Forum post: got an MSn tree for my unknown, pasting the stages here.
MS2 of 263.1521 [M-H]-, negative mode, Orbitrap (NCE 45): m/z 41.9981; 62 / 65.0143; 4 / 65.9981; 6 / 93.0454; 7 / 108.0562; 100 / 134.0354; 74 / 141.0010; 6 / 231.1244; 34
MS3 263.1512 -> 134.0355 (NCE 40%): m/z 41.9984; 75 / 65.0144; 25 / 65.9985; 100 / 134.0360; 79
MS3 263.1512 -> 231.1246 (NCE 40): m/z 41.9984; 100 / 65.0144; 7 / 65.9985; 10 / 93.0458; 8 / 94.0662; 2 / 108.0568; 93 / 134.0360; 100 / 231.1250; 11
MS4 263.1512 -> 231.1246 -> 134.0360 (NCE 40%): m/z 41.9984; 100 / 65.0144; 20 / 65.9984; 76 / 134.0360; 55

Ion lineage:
C13H19N4O2- -(C7H15NO)-> C6H4N3O-
C13H19N4O2- -(CH4O)-> C12H15N4O- -(C6H11N)-> C6H4N3O-
formula	C13H20N4O2
name	3-methoxy-3-methyl-N-(3-methylpyridazin-4-yl)piperidine-1-carboxamide
smiles	COC1(C)CCCN(C(=O)Nc2ccnnc2C)C1
